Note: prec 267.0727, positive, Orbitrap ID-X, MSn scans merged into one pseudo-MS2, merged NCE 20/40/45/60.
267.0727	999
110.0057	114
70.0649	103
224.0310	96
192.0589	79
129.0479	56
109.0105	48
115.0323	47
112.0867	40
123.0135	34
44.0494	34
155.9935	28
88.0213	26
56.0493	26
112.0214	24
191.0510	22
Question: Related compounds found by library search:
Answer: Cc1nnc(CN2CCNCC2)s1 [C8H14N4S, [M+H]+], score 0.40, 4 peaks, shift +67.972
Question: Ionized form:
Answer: [M+H]+
Question: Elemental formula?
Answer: C11H14N4S2
Question: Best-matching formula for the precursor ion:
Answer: C11H15N4S2+
Question: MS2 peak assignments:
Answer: 224.0310 C9H10N3S2+; 192.0589 C9H10N3S+; 129.0479 C5H9N2S+; 110.0057 C5H4NS+; 70.0649 C4H8N+
Question: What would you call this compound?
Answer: ZERENEX ZXG007313
Question: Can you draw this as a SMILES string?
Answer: c1csc(C2=NN=C(N3CCNCC3)SC2)c1
